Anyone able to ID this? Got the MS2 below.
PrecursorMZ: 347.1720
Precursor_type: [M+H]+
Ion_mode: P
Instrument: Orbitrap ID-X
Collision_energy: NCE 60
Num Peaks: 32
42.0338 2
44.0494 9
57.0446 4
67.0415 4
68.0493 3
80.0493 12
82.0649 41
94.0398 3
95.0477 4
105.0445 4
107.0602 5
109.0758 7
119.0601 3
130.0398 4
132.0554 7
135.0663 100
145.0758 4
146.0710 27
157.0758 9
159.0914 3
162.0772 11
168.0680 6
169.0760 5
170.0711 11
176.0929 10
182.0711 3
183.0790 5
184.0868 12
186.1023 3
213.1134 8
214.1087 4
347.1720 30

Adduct [M+H]+ -> M = 347.1720 - 1.0073 = 346.1647 Da
5 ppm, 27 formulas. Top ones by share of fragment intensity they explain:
C10H22N10O2S -0.2 ppm, 79%
C17H22N4O4 +1.8 ppm, 92%
C18H18N8 -2.1 ppm, 100%
C15H24F2N4OS +2.4 ppm, 73%
C11H23N8O3P +4.8 ppm, 85%
m/z 162.0772 fits C7H8N5+ from C18H18N8 but has no sub-formula in C17H22N4O4.
C18H18N8 (-2.1 ppm, RDBE 14) gives the best fit to the product ions.
Formulas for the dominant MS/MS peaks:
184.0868 C11H10N3+, loss of C7H9N5
146.0710 C8H8N3+, loss of C10H11N5
135.0663 C6H7N4+, loss of C12H12N4
82.0649 C5H8N+, loss of C13H11N7
80.0493 C5H6N+, loss of C13H13N7
Structural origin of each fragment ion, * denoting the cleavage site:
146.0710 *CN(C*)c1cccnc1C#N
135.0663 *c1ccc2nnc(C)n2n1
80.0493 *c1cccnc1*
Note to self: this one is Cc1nnc2ccc(N3CC4CN(c5cccnc5C#N)CC4C3)nn12, C18H18N8.
